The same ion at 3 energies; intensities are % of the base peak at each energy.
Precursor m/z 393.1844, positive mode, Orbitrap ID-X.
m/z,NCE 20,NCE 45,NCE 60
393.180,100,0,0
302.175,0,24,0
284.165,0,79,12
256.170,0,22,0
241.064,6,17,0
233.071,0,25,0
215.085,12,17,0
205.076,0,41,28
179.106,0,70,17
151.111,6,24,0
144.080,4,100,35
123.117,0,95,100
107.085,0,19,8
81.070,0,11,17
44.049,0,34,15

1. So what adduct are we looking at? [M+H]+
2. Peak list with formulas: 284.165 C18H22NO2+, 256.170 C17H22NO+, 241.064 C10H13N2O3S+, 215.085 C9H15N2O2S+, 179.106 C11H15O2+, 151.111 C10H15O+, 123.117 C9H15+, 107.085 C8H11+
3. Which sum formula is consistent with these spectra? C20H28N2O4S
4. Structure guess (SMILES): c1(C)ccc(S(=O)(=O)N(C)C)cc1NC(=O)C12CCC(C)(C(=O)C1)C2(C)C
